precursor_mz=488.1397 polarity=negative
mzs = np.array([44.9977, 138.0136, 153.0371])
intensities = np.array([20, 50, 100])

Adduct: [M+HCOO]-
Candidate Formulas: C24H21N5O2S (-0.2 ppm), C11H26ClF3N7O4P (-2.2 ppm), C13H30Cl2F2N5O3P (-3.7 ppm); 109 CHNOPSFCl formulas within 5 ppm
Formula: C24H21N5O2S
Smiles: COc1cccc(CSc2nc3nccnc3c(=O)n2CCc2c[nH]c3ccccc23)c1
Name: 3-[2-(1H-INDOL-3-YL)ETHYL]-2-[(3-METHOXYBENZYL)SULFANYL]-4(3H)-PTERIDINONE
Instrument: Orbitrap ID-X
Collision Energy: 60% (normalized)
